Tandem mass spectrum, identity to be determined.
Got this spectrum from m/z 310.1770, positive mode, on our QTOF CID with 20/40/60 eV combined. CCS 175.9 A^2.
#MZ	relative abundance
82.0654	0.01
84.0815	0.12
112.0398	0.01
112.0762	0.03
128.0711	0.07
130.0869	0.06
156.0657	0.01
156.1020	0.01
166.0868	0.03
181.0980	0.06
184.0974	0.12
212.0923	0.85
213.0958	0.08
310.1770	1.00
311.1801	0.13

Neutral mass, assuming [M+H]+: 310.1770 - 1.0073 = 309.1697 Da.
The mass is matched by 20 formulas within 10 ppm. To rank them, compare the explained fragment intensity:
C15H23N3O4 +2.8 ppm, 87%
C10H24ClN7O2 +5.6 ppm, 81%
C9H24N7O3P +6.1 ppm, 81%
Note: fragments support C15H23N3O4 best. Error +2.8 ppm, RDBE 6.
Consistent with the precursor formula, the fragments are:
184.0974 C9H14NO3+, loss of C6H10N2O
181.0980 C9H13N2O2+, loss of C6H11NO2
130.0869 C6H12NO2+, loss of C9H12N2O2
128.0711 C6H10NO2+, loss of C9H14N2O2
112.0762 C6H10NO+, loss of C9H14N2O3
84.0815 C5H10N+, loss of C10H14N2O4
Observed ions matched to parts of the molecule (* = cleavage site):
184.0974 *CCC(=O)N1CCC(C)(C(=O)O)C1
181.0980 *C(=O)CCc1nc(C(C)(C)C)no1
130.0869 *N1CCC(C)(C(=O)O)C1
128.0711 *N1CCC(C)(C(=O)O)C1
Top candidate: 1-[3-(3-tert-butyl-1,2,4-oxadiazol-5-yl)propanoyl]-3-methylpyrrolidine-3-carboxylic acid, C15H23N3O4, SMILES CC1(C(=O)O)CCN(C(=O)CCc2nc(C(C)(C)C)no2)C1
